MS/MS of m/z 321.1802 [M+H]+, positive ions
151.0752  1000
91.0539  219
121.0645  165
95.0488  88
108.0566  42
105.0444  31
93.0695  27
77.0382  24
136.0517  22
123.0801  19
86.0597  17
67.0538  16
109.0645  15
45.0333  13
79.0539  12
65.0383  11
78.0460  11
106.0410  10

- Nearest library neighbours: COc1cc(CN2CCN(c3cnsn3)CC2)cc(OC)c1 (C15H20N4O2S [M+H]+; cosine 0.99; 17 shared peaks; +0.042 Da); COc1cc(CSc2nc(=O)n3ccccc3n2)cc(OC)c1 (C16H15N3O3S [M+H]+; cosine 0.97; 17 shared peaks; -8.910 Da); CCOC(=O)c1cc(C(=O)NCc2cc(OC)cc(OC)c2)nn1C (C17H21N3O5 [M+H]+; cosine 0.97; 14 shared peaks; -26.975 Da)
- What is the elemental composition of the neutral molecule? C17H24N2O4
- Substructure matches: amide; methoxy; tertiary amine; benzene ring; morpholine
- Translate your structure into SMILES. C1CN(Cc2cc(OC)cc(OC)c2)CC(C(=O)NC2CC2)O1
- MS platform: Orbitrap ID-X
- Collision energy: NCE 60
